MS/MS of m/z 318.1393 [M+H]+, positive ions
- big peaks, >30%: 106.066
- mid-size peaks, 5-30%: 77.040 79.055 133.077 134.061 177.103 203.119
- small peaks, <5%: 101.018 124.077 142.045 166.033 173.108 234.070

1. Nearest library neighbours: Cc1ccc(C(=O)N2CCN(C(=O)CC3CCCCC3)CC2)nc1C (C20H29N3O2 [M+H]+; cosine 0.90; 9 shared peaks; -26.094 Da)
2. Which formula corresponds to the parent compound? C15H19N5OS
3. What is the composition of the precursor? C15H20N5OS+
4. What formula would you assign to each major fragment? 203.119 C12H15N2O+; 177.103 C10H13N2O+; 133.077 C8H9N2+; 106.066 C7H8N+; 77.040 C6H5+
5. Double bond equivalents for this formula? 9
6. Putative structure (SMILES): CCc1ccnc(C(=O)N2CCN(c3nc(C)ns3)CC2)c1
7. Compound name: 1-(4-ethylpyridine-2-carbonyl)-4-(3-methyl-1,2,4-thiadiazol-5-yl)piperazine
8. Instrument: Bruker timsTOF Pro 2
9. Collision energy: 40 eV
10. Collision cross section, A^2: 169.8
